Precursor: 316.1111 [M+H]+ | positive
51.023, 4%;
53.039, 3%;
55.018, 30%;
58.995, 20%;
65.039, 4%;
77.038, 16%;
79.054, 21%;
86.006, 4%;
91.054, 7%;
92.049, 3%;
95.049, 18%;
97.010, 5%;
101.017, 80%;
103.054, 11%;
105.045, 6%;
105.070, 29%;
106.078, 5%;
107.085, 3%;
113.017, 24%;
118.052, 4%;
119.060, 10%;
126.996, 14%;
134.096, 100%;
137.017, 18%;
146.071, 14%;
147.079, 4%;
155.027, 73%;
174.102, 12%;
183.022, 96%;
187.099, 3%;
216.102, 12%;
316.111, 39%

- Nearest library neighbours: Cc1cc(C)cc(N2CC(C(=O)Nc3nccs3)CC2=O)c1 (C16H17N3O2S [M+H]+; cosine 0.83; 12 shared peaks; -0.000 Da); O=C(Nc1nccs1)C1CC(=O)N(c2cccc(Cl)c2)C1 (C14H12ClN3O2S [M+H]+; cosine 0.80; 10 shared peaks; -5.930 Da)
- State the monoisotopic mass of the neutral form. 315.1041
- Which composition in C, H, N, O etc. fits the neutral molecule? C16H17N3O2S
- Peak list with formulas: 183.022 C7H7N2O2S+; 134.096 C9H12N+; 101.017 C3H5N2S+
- Which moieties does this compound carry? amide, lactam, benzene ring, thiazole
- So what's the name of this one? 1-(2,4-dimethylphenyl)-5-oxo-N-(1,3-thiazol-2-yl)pyrrolidine-3-carboxamide
- Identify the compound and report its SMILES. Cc1ccc(N2CC(C(=O)Nc3nccs3)CC2=O)c(C)c1
- Instrument: Orbitrap ID-X, MSn scans merged into one pseudo-MS2
- Collision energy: stepped or merged NCE 15/20/40/60
